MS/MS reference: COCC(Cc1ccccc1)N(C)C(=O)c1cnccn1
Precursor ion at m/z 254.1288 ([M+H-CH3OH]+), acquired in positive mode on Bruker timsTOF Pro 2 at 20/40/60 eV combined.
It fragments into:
254.1294 1.000 C15H16N3O+; 117.0708 0.494 C9H9+; 115.0550 0.349 C9H7+; 91.0548 0.333 C7H7+; 79.0296 0.235 C4H3N2+; 120.0566 0.138 C6H6N3+; 138.0669 0.049 C6H8N3O+; 107.0246 0.032 C5H3N2O+; 163.0749 0.029 C8H9N3O+; 162.0670 0.024 C8H8N3O+
